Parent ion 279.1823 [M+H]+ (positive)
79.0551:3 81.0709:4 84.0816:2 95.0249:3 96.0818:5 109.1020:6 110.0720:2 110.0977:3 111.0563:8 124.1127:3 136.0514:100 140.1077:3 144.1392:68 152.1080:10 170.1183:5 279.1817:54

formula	C14H22N4O2
fragments	152.1080 C9H14NO+, 144.1392 C8H18NO+, 136.0514 C6H6N3O+, 111.0563 C5H7N2O+, 109.1020 C8H13+
smiles	c1(C)nccc(NC(=O)N2CCCC(CCO)CC2)n1
instrument	Bruker timsTOF Pro 2
collision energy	20/40/60 eV combined
ccs	170.7
